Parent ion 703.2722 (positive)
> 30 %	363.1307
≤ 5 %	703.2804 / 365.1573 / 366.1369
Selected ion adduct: [2M+Na]+
Chemical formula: C19H20N2O4
Unsaturation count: 11
Which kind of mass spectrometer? Bruker timsTOF Pro 2
Collision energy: 20 eV
CCS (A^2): 253.1
